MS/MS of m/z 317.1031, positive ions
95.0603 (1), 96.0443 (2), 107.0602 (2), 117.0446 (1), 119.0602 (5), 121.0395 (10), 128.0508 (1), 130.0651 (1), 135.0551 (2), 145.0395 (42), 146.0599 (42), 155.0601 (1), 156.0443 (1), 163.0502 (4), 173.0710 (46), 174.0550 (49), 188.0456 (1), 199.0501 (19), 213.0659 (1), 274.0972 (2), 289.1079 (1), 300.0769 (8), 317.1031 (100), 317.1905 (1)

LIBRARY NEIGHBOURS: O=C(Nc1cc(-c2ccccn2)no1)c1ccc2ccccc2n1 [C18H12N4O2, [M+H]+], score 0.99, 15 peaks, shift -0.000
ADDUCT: [M+H]+
CANDIDATE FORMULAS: C14H17FO7 (0.0 ppm), C18H12N4O2 (-0.6 ppm), C11H12N10S (-2.8 ppm), C14H21Cl2F3 (-4.5 ppm); 33 CHNOPSFCl formulas within 5 ppm
FORMULA: C18H12N4O2
FRAGMENTS: 300.0769 C18H10N3O2+, 173.0710 C10H9N2O+, 145.0395 C8H5N2O+, 119.0602 C7H7N2+
NEUTRAL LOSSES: H3N (ammonia) to 300.0769
SMILES: O=C(Nc1cc(-c2ccccn2)no1)c1nccc2ccccc12
NAME: N-[3-(PYRIDIN-2-YL)-1,2-OXAZOL-5-YL]ISOQUINOLINE-1-CARBOXAMIDE
INSTRUMENT: Orbitrap ID-X
COLLISION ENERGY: NCE 20%
